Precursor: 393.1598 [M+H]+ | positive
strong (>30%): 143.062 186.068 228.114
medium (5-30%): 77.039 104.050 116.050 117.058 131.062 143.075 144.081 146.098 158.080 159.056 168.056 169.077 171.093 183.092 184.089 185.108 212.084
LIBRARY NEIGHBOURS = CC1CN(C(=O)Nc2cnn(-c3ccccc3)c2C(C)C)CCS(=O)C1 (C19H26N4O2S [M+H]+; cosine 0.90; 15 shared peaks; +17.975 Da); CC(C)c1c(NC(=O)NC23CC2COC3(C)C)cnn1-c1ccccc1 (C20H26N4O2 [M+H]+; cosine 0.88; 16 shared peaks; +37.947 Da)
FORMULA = C18H24N4O4S
PRECURSOR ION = C18H25N4O4S+
FRAGMENTS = 228.114 C13H14N3O+; 212.084 C12H10N3O+; 185.108 C12H13N2+; 183.092 C12H11N2+; 169.077 C11H9N2+; 168.056 C10H6N3+; 143.062 C9H7N2+; 77.039 C6H5+
SMILES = c1ccc(-n2ncc(NC(=O)NC3CS(=O)(=O)CC3OC)c2C(C)C)cc1
INSTRUMENT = Bruker timsTOF Pro 2
COLLISION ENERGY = 60 eV
CCS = 198.1
